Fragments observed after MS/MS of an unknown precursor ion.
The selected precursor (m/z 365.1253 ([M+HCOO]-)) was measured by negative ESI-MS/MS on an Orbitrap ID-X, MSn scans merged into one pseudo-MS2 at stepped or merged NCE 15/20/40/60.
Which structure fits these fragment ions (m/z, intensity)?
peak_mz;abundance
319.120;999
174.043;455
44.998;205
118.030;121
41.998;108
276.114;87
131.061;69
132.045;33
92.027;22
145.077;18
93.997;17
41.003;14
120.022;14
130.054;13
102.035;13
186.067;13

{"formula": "C18H16N4O2", "smiles": "Cn1c(CNC(=O)Cc2noc3ccccc23)nc2ccccc21"}
